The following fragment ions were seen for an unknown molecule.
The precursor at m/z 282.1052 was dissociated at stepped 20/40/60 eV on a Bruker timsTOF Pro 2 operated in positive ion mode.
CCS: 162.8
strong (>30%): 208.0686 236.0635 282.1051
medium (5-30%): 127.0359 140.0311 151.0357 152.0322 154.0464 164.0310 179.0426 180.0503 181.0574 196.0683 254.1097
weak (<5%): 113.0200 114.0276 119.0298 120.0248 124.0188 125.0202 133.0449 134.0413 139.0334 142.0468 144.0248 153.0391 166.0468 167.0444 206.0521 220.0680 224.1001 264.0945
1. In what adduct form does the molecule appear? [M+H]+
2. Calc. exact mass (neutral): 281.0976
3. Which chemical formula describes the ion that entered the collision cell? C13H14F2N3O2+
4. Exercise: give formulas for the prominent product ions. 236.0635 C11H8F2N3O+; 208.0686 C10H8F2N3+; 181.0574 C9H7F2N2+
5. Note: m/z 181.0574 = C9H7F2N2+
6. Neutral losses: C2H6O (ethanol) to 236.0635
7. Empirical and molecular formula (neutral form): C13H13F2N3O2
8. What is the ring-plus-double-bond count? 8
9. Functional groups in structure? amide, benzene ring, pyrazole, aryl fluoride
10. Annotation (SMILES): CCOCC(=O)Nc1cc(-c2cccc(F)c2F)n[nH]1
11. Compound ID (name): N-[3-(2,3-difluorophenyl)-1H-pyrazol-5-yl]-2-ethoxyacetamide
